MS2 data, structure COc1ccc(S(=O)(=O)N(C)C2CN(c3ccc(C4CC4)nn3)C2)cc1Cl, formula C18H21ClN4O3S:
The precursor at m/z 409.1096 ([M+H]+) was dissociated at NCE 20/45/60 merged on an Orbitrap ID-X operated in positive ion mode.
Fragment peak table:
56.049	2	C3H6N+
57.057	5	C3H7N+
79.054	4	C6H7+
119.060	4	C7H7N2+
148.087	82	C8H10N3+
160.087	23	C9H10N3+
161.095	7	C9H11N3+
169.016	2
174.103	9	C10H12N3+
203.129	3	C11H15N4+
204.972	3	C7H6ClO3S+
226.044	2
409.110	100	C18H22ClN4O3S+
